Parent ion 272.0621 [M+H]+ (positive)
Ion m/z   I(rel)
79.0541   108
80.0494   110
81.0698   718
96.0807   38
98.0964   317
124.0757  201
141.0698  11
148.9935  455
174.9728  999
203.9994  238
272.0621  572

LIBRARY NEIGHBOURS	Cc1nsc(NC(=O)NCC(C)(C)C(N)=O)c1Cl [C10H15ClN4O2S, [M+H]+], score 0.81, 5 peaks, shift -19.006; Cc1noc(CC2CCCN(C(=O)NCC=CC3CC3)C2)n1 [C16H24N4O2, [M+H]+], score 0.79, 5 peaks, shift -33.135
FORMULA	C11H14ClN3OS
FRAGMENTS	203.9994 C6H7ClN3OS+; 174.9728 C5H4ClN2OS+; 148.9935 C4H6ClN2S+; 124.0757 C7H10NO+; 98.0964 C6H12N+; 81.0698 C6H9+; 80.0494 C5H6N+; 79.0541 C6H7+
SMILES	Cc1nsc(NC(=O)N2CC3CCCC32)c1Cl
NAME	N-(4-chloro-3-methyl-1,2-thiazol-5-yl)-6-azabicyclo[3.2.0]heptane-6-carboxamide
INSTRUMENT	Orbitrap ID-X
COLLISION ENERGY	NCE 30
